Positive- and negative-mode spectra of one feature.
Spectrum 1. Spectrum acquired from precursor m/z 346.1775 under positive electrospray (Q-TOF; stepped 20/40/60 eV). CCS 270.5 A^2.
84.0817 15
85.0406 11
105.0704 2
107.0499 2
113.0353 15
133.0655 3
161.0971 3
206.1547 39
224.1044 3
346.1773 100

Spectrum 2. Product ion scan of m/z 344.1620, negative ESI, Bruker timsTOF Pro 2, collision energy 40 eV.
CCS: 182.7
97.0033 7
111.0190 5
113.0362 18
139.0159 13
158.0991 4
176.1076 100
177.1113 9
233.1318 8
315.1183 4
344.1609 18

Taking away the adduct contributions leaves 345.1702 from 346.1775 as [M+H]+; 345.1693 from 344.1620 as [M-H]-.
Formula: C18H23N3O4
Fragments: from the [M-H]- precursor, 176.1076 C11H14NO-; 139.0159 C5H3N2O3-; 113.0362 C4H5N2O2-; 111.0190 C4H3N2O2-; 97.0033 C3HN2O2-
Smiles: C1(=O)CNC(=O)N1CC(=O)N1CCC(c2ccccc2OCC)CC1
